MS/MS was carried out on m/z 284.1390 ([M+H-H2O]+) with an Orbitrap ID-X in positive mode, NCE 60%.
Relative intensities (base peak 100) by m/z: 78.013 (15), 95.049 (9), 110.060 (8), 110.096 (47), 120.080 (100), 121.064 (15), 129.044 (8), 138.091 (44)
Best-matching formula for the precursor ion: C16H18N3O2+
Annotate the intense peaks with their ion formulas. 138.091 C8H12NO+; 120.080 C8H10N+; 110.096 C7H12N+
Which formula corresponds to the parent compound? C16H19N3O3
What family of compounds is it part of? Organoheterocyclic compounds / Diazanaphthalenes
Which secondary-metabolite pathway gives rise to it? Alkaloids > Anthranilic acid alkaloids > Quinazoline alkaloids
Please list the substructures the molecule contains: ketone; alcohol; secondary amine; benzene ring; piperidine; pyrimidine
Any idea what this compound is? Febrifugine
Structure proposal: O=C(CC1NCCCC1O)Cn1cnc2ccccc2c1=O
Family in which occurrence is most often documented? Hydrangeaceae
